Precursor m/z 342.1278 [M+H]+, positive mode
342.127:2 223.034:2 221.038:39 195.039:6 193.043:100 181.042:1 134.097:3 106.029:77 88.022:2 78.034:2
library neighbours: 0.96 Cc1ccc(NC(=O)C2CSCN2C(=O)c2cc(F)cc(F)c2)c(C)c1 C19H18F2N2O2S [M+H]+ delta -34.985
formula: C18H19N3O2S
precursor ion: C18H20N3O2S+
fragments: 193.043 C9H9N2OS+, 106.029 C6H4NO+
groups: amide; thioether; benzene ring; pyridine
smiles: c1c(NC(=O)C2CSCN2C(=O)c2cccnc2)ccc(C)c1C
name: N-(3,4-dimethylphenyl)-3-(pyridine-3-carbonyl)-1,3-thiazolidine-4-carboxamide
instrument: Bruker timsTOF Pro 2
collision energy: 20 eV
ccs: 184.8
